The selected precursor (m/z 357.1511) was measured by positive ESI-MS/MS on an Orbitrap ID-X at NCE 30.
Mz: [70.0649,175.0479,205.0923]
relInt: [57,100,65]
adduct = [M+Na]+
neutral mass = 334.1617
formula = C14H21F3N4O2
groups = tertiary amine; urea; piperazine; trifluoromethyl
smiles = CC(C)c1cc(NC(=O)N2CCN(CC(F)(F)F)C(C)C2)no1
